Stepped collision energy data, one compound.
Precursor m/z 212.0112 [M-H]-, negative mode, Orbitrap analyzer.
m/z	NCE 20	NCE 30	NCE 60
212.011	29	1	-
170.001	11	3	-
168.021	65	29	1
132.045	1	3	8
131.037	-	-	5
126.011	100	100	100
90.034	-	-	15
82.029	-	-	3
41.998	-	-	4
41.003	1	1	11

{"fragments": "170.001 C7H5ClNO2-, 168.021 C8H7ClNO-, 126.011 C6H5ClN-, 90.034 C6H4N-, 41.003 C2HO-", "formula": "C9H8ClNO3", "smiles": "O=C(C)Nc1cc(Cl)ccc1C(=O)O", "name": "2-acetamido-4-chlorobenzoic acid"}
